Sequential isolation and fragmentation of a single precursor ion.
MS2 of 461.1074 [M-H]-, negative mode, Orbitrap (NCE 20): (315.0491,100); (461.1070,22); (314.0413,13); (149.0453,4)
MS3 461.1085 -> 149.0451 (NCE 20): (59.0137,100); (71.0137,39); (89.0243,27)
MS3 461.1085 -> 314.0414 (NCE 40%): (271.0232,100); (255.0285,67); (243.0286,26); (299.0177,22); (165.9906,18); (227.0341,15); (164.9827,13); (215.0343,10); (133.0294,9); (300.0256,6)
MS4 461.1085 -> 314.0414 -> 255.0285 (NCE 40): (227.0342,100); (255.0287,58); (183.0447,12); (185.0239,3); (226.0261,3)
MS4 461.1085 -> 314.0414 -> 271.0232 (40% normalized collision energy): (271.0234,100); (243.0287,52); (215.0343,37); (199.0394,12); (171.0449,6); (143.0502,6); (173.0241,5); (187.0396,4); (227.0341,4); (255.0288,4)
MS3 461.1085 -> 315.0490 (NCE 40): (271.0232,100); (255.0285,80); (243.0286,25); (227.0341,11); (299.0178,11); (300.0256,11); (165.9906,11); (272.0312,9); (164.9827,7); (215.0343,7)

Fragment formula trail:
C22H21O11- -(C17H12O6)-> C5H9O5-
C22H21O11- -(C6H11O4)-> C16H10O7- -(C2H3O2)-> C14H7O5-
C22H21O11- -(C6H11O4)-> C16H10O7- -(C2H3O)-> C14H7O6-
C22H21O11- -(C6H10O4)-> C16H11O7-
1. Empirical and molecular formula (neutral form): C22H22O11
2. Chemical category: Flavonoids / Flavonoid glycosides
3. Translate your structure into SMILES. COc1cc(O)c2c(=O)c(OC3OC(C)C(O)C(O)C3O)c(-c3ccc(O)cc3)oc2c1O
